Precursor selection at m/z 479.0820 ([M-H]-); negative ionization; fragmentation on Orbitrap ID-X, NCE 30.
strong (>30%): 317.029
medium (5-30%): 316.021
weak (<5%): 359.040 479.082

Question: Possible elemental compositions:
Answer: C21H20O13 (-2.3 ppm), C21H16F4N4O3S (+2.8 ppm), C29H15F3N2S (-3.2 ppm); 243 CHNOPSFCl formulas within 5 ppm
Question: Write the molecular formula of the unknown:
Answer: C21H20O13
Question: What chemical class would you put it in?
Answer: Phenylpropanoids and polyketides > Flavonoids > Flavonoid glycosides
Question: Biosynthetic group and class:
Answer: Shikimates and Phenylpropanoids / Flavonoids
Question: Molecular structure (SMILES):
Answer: O=c1c(O)c(-c2ccc(O)c(O)c2)oc2cc(OC3OC(CO)C(O)C(O)C3O)c(O)c(O)c12
Question: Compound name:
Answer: Quercetagitrin
Question: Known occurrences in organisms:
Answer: Tagetes erecta, Achillea biebersteinii, Tagetes patula, among others
